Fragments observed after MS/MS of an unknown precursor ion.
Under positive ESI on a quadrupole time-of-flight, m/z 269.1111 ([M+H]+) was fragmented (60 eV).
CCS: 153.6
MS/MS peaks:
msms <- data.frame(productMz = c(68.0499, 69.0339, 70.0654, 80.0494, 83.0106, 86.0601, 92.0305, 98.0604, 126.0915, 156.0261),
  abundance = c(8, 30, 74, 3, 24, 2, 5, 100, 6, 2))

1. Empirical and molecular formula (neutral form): C10H15F3N2O3
2. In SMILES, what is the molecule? O=C(NCCCN1CCCC1=O)OCC(F)(F)F
